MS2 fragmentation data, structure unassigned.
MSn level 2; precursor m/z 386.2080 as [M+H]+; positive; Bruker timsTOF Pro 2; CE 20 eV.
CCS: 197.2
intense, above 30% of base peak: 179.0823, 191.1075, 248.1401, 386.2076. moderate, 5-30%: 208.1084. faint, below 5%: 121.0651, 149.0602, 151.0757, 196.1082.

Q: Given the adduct [M+H]+, what is the neutral mass? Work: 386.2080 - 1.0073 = 385.2007 Da.
How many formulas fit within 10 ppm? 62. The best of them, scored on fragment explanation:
C14H27N9O2S -0.3 ppm, 100%
C21H27N3O4 +1.5 ppm, 100%
C18H28FN3O5 -1.5 ppm, 100%
C19H32NO5P -2.8 ppm, 100%
Coverage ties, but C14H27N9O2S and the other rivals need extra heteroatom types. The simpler C21H27N3O4 is right (+1.5 ppm; RDBE 10).
So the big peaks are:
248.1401 C13H18N3O2+, loss of C8H10O2
208.1084 C10H14N3O2+, loss of C11H14O2
191.1075 C12H15O2+, loss of C9H13N3O2
179.0823 C9H11N2O2+, loss of C12H17NO2
Substructure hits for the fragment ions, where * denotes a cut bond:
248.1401 *C1CCCN1C(=O)c1ccc(=O)n(CCCC)n1
208.1084 *CN(*)C(=O)c1ccc(=O)n(CCCC)n1
191.1075 *CCCC(*)c1cc(OC)ccc1OC
179.0823 *C(=O)c1ccc(=O)n(CCCC)n1
The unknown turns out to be 2-butyl-6-[2-(2,5-dimethoxyphenyl)pyrrolidine-1-carbonyl]-2,3-dihydropyridazin-3-one; its formula is C21H27N3O4 and its SMILES is CCCCn1nc(C(=O)N2CCCC2c2cc(OC)ccc2OC)ccc1=O.
